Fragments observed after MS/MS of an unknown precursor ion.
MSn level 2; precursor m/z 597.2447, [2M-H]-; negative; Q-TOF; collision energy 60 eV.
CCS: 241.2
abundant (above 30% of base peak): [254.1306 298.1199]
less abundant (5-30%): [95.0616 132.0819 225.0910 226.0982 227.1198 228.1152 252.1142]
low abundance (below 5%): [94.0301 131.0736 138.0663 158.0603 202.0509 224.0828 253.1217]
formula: C16H17N3O3
smiles: CCn1cc(C(=O)Nc2ccc(C3CC3C(=O)O)cc2)cn1
name: rac-(1R,2R)-2-[4-(1-ethyl-1H-pyrazole-4-amido)phenyl]cyclopropane-1-carboxylic acid
